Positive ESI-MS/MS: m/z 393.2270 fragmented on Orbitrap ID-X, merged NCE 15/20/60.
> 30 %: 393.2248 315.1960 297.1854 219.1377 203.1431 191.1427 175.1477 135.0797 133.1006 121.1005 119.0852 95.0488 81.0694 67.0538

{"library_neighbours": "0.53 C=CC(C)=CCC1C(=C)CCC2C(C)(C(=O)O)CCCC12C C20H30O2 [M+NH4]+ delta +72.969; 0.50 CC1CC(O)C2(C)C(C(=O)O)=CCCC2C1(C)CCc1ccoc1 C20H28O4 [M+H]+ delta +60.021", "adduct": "[M+H-H2O]+", "neutral_mass": "410.2305", "formula": "C22H34O7", "np_class": "Terpenoids / Diterpenoids / Labdane diterpenoids", "groups": "ester; ketone; alcohol", "name": "Isoforskolin", "smiles": "C12(O)C(=O)CC(C)(C=C)OC1(C)C(O)C(OC(C)=O)C1C(C)(C)CCC(O)C12C", "reported_from": "Excoecaria cochinchinensis"}
